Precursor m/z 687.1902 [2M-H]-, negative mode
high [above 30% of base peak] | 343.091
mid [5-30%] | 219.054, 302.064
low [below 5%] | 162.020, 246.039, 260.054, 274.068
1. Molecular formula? C15H15F3N2O4
2. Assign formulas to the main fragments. 343.091 C15H14F3N2O4-
3. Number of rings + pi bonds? 8
4. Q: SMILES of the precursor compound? CCc1onc(C)c1NC(=O)c1cc(O)cc(OCC(F)(F)F)c1
5. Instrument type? Bruker timsTOF Pro 2
6. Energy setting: 20/40/60 eV combined
7. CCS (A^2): 255.9
